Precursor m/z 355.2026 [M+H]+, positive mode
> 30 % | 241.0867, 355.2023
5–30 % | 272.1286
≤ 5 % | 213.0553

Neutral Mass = 354.1943
Candidate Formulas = C14H26N8OS (+0.8 ppm), C20H31ClO3 (-2.4 ppm), C21H26N2O3 (+2.8 ppm); 44 CHNOPSFCl formulas within 10 ppm
Formula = C21H26N2O3
Smiles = CCOc1ccccc1Oc1ccccc1C(=O)N1CCC(NC)CC1
Instrument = Bruker timsTOF Pro 2
Collision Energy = 20 eV
Ccs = 179.2
